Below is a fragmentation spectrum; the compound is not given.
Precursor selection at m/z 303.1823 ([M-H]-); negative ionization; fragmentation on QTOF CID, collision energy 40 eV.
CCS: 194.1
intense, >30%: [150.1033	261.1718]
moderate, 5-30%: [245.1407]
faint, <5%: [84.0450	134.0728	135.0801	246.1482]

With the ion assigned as [M-H]-, the free molecule has mass 303.1823 + 1.0073 = 304.1896.
13 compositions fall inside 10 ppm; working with C16H24N4O2 (-1.1 ppm; RDBE 7).
Explaining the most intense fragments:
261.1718 C14H21N4O-, loss of ketene (C2H2O)
245.1407 C13H17N4O-, loss of C3H6O
150.1033 C8H12N3-, loss of C8H11NO2
84.0450 C4H6NO-, loss of C12H17N3O
Everything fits CC(=O)N1CCCC(C(=O)Nc2cnc(C(C)(C)C)nc2)C1, a C16H24N4O2 molecule.
